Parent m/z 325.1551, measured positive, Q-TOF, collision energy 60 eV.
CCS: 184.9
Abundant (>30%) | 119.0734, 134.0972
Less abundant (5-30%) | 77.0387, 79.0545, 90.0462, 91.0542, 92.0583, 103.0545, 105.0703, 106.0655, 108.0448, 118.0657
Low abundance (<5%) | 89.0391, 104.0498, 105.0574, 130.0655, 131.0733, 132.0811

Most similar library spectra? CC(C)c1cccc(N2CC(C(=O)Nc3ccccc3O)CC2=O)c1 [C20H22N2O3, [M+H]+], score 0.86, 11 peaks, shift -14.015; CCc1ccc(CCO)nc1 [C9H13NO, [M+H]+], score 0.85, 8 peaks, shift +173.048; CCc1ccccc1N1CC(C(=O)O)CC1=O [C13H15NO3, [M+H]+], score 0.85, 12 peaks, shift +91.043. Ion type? [M+H]+. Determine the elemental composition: C19H20N2O3. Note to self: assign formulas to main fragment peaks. 134.0972 C9H12N+, 119.0734 C8H9N+, 118.0657 C8H8N+, 106.0655 C7H8N+, 105.0703 C8H9+, 91.0542 C7H7+, 79.0545 C6H7+, 77.0387 C6H5+. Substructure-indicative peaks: 91.0542 = benzyl/tropylium, 77.0387 = phenyl. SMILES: CCc1ccc(N2CC(C(=O)Nc3ccc(O)cc3)CC2=O)cc1.
